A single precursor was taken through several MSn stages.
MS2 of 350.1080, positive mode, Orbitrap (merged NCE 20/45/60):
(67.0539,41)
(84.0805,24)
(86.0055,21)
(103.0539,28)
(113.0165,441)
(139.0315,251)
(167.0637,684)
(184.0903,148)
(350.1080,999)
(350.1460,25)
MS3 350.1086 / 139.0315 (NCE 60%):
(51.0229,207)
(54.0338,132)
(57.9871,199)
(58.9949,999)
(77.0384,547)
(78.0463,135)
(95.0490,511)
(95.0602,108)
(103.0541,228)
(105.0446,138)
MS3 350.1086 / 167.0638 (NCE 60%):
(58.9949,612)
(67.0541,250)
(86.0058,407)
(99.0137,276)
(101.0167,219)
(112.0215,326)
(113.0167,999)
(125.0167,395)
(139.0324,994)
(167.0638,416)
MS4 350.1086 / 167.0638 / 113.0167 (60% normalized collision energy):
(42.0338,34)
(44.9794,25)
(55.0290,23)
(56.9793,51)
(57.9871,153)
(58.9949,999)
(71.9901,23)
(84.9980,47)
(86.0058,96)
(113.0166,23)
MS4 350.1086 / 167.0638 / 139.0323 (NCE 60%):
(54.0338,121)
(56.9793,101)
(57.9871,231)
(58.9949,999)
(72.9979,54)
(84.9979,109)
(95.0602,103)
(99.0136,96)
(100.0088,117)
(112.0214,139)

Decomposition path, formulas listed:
C17H21ClN3OS+, minus C9H13N3OS gives C8H8Cl+
C17H21ClN3OS+, minus C9H10ClNO gives C8H11N2S+, minus C4H6 gives C4H5N2S+
C17H21ClN3OS+, minus C9H10ClNO gives C8H11N2S+, minus C2H4 gives C6H7N2S+
Adduct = [M+H]+
Formula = C17H20ClN3OS
Smiles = O=C(CCc1cccc(Cl)c1)NCC1CCCN1c1nccs1
